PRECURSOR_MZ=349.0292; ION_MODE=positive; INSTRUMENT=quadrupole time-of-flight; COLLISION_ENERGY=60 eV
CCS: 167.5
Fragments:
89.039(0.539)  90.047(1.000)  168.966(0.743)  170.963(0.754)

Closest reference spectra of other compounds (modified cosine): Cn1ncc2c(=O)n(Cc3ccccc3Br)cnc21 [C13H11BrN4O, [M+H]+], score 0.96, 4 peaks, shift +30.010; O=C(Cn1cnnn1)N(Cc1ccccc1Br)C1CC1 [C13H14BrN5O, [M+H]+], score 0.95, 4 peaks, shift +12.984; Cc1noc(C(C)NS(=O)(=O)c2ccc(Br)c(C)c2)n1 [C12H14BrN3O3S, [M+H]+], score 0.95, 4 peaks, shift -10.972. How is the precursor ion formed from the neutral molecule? [M+H]+. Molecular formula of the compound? C14H13BrN4O2. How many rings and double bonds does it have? 10. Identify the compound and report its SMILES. Cn1c(=O)c2c(ncn2Cc2ccccc2Br)n(C)c1=O.
